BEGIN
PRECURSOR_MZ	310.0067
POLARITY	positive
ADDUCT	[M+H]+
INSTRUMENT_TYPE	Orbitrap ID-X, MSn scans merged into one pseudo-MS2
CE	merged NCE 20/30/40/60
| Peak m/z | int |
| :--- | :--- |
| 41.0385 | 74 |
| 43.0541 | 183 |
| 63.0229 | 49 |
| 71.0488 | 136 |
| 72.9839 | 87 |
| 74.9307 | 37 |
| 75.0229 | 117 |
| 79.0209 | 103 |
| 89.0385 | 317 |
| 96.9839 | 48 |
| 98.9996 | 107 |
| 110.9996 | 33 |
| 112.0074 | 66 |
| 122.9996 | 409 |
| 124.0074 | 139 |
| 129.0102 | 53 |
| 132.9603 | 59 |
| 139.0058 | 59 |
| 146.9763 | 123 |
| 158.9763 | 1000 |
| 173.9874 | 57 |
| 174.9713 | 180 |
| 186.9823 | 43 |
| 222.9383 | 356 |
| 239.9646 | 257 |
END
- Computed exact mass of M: 308.9993
- Formula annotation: C11H13Cl2NO3S
- Which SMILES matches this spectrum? c1(Cl)ccc(C)c(Cl)c1S(=O)(=O)NC(=O)C(C)C
